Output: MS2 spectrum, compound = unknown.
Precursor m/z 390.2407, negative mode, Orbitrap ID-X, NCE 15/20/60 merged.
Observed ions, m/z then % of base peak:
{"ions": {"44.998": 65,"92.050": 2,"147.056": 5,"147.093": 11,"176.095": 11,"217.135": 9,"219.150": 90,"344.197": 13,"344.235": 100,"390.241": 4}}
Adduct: [M+HCOO]-
Formula: C20H31N3O2
Groups: amide, urea, benzene ring
Smiles: C(CC)N(CCC)C(=O)c1ccc(NC(=O)NC2CCCCC2)cc1
